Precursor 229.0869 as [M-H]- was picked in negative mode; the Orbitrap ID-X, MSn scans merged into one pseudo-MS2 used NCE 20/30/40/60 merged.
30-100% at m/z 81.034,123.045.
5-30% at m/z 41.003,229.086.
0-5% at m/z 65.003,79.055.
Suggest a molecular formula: C14H14O3
Key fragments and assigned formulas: 123.045 C7H7O2-; 81.034 C5H5O-
In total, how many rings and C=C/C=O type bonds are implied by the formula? 8
Biosynthetic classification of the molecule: Shikimates and Phenylpropanoids; Stilbenoids; Monomeric stilbenes
Groups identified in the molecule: phenol; benzene ring
Molecule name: Dihydroresveratrol
Propose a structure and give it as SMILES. Oc1ccc(CCc2cc(O)cc(O)c2)cc1
